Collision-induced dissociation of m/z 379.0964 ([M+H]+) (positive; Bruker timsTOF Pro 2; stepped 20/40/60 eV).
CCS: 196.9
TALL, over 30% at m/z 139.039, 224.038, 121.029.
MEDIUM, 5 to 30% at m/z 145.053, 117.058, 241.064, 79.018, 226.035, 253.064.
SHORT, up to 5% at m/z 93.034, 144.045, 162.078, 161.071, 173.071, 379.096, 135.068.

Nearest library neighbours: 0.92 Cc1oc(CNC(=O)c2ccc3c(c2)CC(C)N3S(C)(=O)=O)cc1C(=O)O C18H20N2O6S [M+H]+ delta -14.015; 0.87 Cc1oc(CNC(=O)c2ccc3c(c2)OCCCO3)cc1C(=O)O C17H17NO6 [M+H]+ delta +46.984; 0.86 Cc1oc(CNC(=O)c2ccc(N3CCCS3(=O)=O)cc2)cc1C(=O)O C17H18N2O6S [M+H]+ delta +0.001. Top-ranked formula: C17H18N2O6S. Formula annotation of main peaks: 224.038 C10H10NO3S+; 139.039 C7H7O3+; 121.029 C7H5O2+. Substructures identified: carboxylic acid; amide; aniline nitrogen; sulfonamide; benzene ring; furan. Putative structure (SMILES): O=C(O)c1cc(CNC(=O)c2ccc3c(c2)CCN3S(C)(=O)=O)oc1C.
